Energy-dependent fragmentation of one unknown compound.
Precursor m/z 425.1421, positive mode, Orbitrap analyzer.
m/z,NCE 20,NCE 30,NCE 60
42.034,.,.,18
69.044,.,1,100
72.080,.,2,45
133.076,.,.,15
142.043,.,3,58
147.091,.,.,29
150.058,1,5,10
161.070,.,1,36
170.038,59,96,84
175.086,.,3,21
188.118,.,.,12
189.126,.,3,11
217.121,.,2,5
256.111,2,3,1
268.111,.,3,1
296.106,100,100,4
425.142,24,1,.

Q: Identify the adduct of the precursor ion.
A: [M+H]+
Q: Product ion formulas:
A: 296.106 C13H18N3O3S+; 189.126 C11H15N3+; 188.118 C11H14N3+; 175.086 C10H11N2O+; 170.038 C6H8N3OS+; 161.070 C9H9N2O+; 150.058 C5H12NO2S+; 147.091 C9H11N2+
Q: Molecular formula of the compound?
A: C17H24N6O3S2
Q: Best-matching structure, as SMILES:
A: Cc1nnc(SCC(=O)Nc2ccccc2N2CCN(S(C)(=O)=O)CC2)n1C
